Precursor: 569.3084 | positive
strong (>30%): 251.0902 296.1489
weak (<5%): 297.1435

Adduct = [2M+Na]+
Formula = C14H19N5O
Fragments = 296.1489 C14H19N5NaO+; 251.0902 C12H12N4NaO+
Groups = nitrile, urea, pyridine, piperidine
Smiles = CN(C)C(=O)NC1CCCN(c2cccnc2C#N)C1
Instrument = Bruker timsTOF Pro 2
Collision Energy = 60 eV
Ccs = 240.1
